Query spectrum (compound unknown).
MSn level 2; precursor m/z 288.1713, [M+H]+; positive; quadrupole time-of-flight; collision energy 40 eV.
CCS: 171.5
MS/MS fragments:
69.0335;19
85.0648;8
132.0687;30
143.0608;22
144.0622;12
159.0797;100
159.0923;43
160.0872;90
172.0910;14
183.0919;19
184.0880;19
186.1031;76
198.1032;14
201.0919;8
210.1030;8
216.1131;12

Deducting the [M+H]+ adduct from the precursor gives 288.1713 - 1.0073 = 287.1640 Da.
For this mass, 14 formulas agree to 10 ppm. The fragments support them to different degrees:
C7H23FN7O2P +1.9 ppm, 62%
C16H21N3O2 +2.3 ppm, 93%
C11H21F4N3O +6.8 ppm, 29%
C9H18FN9O +7.6 ppm, 71%
Best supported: C16H21N3O2, mass error +2.3 ppm, RDBE 8.
Diagnostic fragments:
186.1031 C11H12N3+, loss of C5H10O2
184.0880 C11H10N3+, loss of C5H12O2
160.0872 C9H10N3+, loss of C7H12O2
143.0608 C9H7N2+, loss of C7H15NO2
69.0335 C4H5O+, loss of C12H17N3O
Interpreted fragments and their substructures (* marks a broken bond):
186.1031 *CC(*)Nc1ncnc2c(C)cccc12
184.0880 *CC(*)Nc1ncnc2c(C)cccc12
160.0872 *Nc1ncnc2c(C)cccc12
143.0608 *c1ncnc2c(C)cccc12
What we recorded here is N-(3-ethoxy-2-methoxycyclobutyl)-8-methylquinazolin-4-amine, with formula C16H21N3O2 and SMILES C1(Nc2ncnc3c(C)cccc23)CC(OCC)C1OC.
